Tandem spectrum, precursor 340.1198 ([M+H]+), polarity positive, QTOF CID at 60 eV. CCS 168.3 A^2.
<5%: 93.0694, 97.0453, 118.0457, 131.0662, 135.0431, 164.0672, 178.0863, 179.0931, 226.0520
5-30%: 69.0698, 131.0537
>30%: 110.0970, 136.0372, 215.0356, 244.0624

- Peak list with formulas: 244.0624 C8H13F3NO2S+, 215.0356 C7H10F3O2S+, 136.0372 C5H5F3N+, 131.0662 C7H9F2+, 131.0537 C6H11OS+, 110.0970 C7H12N+, 69.0698 C5H9+
- Annotation, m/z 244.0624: C8H13F3NO2S+
- Mass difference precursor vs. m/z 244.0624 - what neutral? C6H8O
- What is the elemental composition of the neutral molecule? C14H20F3NO3S
- IHD? 4
- SMILES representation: O=C(C1CCCC1)N1CC2C(C(F)(F)F)(CCCS2(=O)=O)C1
